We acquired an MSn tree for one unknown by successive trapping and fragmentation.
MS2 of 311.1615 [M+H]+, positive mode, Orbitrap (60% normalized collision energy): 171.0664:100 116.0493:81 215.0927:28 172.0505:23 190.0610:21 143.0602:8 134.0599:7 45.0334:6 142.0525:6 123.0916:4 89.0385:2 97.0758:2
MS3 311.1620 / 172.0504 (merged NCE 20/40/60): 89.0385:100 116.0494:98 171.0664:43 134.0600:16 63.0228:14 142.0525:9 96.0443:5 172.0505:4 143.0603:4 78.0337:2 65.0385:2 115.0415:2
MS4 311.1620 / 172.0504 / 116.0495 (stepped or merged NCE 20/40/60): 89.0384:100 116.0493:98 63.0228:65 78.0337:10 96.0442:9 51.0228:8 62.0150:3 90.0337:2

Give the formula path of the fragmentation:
C16H19N6O+, minus C7H13N3 gives C9H6N3O+, minus CN2O gives C8H6N+
Suggest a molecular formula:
C16H18N6O
Canonical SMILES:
C(=O)(NCCn1nc(C)cc1C)c1cc(-c2ccccn2)n[nH]1
